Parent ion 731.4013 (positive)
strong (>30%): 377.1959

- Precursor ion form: [2M+Na]+
- Neutral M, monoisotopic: 354.2056
- What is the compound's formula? C20H26N4O2
- Key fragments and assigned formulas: 377.1959 C20H26N4NaO2+
- MS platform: Bruker timsTOF Pro 2
- Collision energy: 20/40/60 eV combined
- Collision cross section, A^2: 277.0
